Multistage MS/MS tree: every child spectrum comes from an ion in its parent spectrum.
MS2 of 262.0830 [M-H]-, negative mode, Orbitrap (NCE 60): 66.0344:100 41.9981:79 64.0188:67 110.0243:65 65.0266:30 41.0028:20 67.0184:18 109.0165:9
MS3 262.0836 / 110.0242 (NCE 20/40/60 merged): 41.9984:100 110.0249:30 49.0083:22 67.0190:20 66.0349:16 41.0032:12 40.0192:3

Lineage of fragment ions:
C12H12N3O4-, minus C7H8N2O2 gives C5H4NO2-
Q: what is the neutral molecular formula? C12H13N3O4. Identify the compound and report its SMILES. Cc1c(CNC(=O)c2ccc(C(=O)O)o2)cnn1C.
